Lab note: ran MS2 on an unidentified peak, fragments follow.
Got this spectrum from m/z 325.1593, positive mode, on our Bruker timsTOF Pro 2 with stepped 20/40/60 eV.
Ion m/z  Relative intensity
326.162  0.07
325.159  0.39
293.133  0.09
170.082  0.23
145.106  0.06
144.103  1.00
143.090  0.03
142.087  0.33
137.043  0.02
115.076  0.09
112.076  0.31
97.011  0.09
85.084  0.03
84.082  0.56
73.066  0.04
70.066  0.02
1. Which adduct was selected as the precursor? [M+H]+
2. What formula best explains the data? C16H24N2O3S
3. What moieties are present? ester; methoxy; urea; piperidine; thiophene
4. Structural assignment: COC(=O)C1CCCN(C(=O)NCC(C)Cc2cccs2)C1
